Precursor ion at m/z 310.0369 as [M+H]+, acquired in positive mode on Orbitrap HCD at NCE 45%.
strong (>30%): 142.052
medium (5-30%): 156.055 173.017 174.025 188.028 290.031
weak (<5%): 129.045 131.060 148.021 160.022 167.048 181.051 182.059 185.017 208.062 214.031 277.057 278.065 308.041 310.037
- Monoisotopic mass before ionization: 309.0296
- What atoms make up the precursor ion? C12H7F3N5S+
- Which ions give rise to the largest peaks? 290.031 C12H6F2N5S+
- Ion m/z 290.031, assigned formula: C12H6F2N5S+
- What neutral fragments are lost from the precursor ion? FH (hydrogen fluoride) to 290.031
- Provide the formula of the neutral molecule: C12H6F3N5S
- In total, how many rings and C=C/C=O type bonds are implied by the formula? 11
- List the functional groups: benzene ring, indole, trifluoromethyl
- Tentative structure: FC(F)(F)c1nnc2sc(-c3c[nH]c4ccccc34)nn12
